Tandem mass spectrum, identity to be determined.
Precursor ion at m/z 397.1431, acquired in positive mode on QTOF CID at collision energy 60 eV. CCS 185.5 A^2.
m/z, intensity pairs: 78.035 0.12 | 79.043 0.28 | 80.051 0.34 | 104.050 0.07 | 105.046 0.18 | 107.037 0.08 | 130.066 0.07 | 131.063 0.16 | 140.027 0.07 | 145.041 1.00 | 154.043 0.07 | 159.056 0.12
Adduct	[M+H]+
Formula	C21H21ClN4O2
Smiles	Cc1onc(-c2ccncc2)c1C(=O)N1CCCN(c2ccccc2Cl)CC1
Name	1-(2-chlorophenyl)-4-[5-methyl-3-(pyridin-4-yl)-1,2-oxazole-4-carbonyl]-1,4-diazepane
